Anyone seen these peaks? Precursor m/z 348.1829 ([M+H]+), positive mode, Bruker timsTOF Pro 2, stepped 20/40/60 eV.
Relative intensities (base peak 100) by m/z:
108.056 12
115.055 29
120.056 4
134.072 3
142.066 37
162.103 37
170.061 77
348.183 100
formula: C20H21N5O
name: 2-methyl-N-{[1-(pyridazin-3-yl)pyrrolidin-2-yl]methyl}quinoline-6-carboxamide
smiles: Cc1ccc2cc(C(=O)NCC3CCCN3c3cccnn3)ccc2n1
